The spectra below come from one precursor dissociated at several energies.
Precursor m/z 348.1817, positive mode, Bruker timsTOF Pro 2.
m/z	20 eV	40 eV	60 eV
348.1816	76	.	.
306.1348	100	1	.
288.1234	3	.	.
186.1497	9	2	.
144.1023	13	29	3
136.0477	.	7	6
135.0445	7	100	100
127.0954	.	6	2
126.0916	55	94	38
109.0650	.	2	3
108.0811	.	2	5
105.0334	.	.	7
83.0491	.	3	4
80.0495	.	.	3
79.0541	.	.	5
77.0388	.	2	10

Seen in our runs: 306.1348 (C16H20NO5+) tops the low-energy scan, 135.0445 (C8H7O2+) tops the high-energy scan.
{"adduct": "[M+H]+", "fragments": "306.1348 C16H20NO5+; 144.1023 C7H14NO2+; 135.0445 C8H7O2+; 126.0916 C7H12NO+; 77.0388 C6H5+", "formula": "C19H25NO5", "smiles": "CC(C)OC(=O)CC1CCCN(C(=O)Cc2ccc3c(c2)OCO3)C1"}
